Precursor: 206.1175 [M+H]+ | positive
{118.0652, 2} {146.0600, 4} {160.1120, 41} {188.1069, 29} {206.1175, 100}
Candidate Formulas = C12H15NO2 (-0.3 ppm), C5H15N7S (-3.6 ppm), C7H16ClN5 (+3.9 ppm)
Formula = C12H15NO2
Fragments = 188.1069 C12H14NO+; 160.1120 C11H14N+; 146.0600 C9H8NO+
Neutral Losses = H2O (water) to 188.1069; CH2O2 (formic acid (or H2O + CO)) to 160.1120
Smiles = c1ccc(CC(=O)O)c(N2CCCC2)c1
Instrument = Orbitrap ID-X
Collision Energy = 20% (normalized)
